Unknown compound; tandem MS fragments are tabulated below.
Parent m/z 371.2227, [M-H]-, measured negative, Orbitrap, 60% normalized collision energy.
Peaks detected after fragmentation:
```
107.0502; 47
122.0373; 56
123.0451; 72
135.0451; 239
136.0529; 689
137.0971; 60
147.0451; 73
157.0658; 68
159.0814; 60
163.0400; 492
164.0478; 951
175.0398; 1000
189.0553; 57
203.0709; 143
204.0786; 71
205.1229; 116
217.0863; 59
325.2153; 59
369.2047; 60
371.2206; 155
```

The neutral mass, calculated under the [M-H]- assumption, is 371.2227 + 1.0073 = 372.2300 Da.
Even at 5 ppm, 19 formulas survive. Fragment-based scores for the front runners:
C23H32O4 -0.2 ppm, 97%
C17H33N4O3P +2.5 ppm, 70%
C16H29FN6O3 +3.9 ppm, 70%
Taking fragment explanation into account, C23H32O4 ranks highest (-0.2 ppm; RDBE 8).
Explained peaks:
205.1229 C13H17O2-, loss of C10H14O2
203.0709 C12H11O3-, loss of C11H20O
164.0478 C9H8O3-, loss of C14H23O
163.0400 C9H7O3-, loss of C14H24O
147.0451 C9H7O2-, loss of C14H24O2
136.0529 C8H8O2-, loss of C15H23O2
135.0451 C8H7O2-, loss of C15H24O2
The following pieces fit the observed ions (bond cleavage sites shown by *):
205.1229 *CCC(C)=CCc1c(O)cc(C)c(*)c1O
203.0709 *C(C)=CCc1c(O)cc(C)c(C=O)c1O
164.0478 *Cc1c(O)cc(C)c(C=O)c1O
163.0400 *Cc1c(O)cc(C)c(C=O)c1O
We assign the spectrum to LL-Z1272.Episilon, formula C23H32O4, SMILES c1(C)cc(O)c(CC=C(C)CCC2(C)C(C)CCC(=O)C2C)c(O)c1C=O.
What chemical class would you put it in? Organooxygen compounds / Carbonyl compounds
